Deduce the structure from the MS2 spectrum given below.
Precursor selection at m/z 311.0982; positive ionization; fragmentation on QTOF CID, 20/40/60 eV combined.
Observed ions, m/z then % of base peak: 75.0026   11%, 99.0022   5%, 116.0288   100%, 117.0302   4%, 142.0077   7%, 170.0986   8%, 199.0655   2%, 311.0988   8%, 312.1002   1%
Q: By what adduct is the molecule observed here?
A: [M+H]+
Q: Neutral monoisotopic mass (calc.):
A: 310.0900
Q: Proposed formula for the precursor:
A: C13H16FN4O2S+
Q: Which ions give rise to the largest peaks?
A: 170.0986 C9H13FNO+
Q: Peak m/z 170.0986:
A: C9H13FNO+
Q: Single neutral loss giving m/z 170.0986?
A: C4H3N3OS
Q: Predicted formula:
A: C13H15FN4O2S
Q: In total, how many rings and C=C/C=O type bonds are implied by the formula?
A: 8
Q: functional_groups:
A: urea; benzene ring; aryl fluoride
Q: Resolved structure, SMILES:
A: Cc1nnc(NC(=O)NCC(C)Oc2ccccc2F)s1
